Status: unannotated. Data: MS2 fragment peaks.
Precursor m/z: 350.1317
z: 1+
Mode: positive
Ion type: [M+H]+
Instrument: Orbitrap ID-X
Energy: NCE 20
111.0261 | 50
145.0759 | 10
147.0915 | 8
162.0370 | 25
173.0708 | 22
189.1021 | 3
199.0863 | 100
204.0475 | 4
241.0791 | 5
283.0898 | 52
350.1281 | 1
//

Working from [M+H]+: M = 350.1317 - 1.0073 = 349.1244 Da.
Mass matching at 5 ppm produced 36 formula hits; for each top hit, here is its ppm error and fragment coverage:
C10H17F2N9OS -0.2 ppm, 100%
C20H19N3OS -1.3 ppm, 100%
C12H21ClFN7S -2.1 ppm, 100%
Parsimony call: C20H19N3OS (-1.3 ppm, RDBE 13) beats C10H17F2N9OS, which covers the fragments equally but needs more heteroatom kinds.
The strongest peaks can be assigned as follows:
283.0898 C16H15N2OS+, loss of C4H5N
199.0863 C12H11N2O+, loss of C8H9NS
173.0708 C10H9N2O+, loss of C10H11NS
162.0370 C9H8NS+, loss of C11H12N2O
111.0261 C6H7S+, loss of C14H13N3O
Result: N-(1-methyl-1H-indol-5-yl)-3-(1H-pyrrol-1-yl)-3-(thiophen-3-yl)propanamide | C20H19N3OS | Cn1ccc2cc(NC(=O)CC(c3ccsc3)n3cccc3)ccc21
The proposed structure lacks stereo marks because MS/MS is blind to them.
